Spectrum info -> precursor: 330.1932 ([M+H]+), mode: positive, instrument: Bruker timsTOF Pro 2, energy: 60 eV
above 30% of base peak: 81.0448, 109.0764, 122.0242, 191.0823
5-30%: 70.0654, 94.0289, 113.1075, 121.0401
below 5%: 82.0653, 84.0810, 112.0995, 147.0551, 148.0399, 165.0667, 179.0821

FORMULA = C17H23N5O2
SMILES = n1ccn(CC)c1CN1CCCN(C(=O)c2cccnc2O)CC1
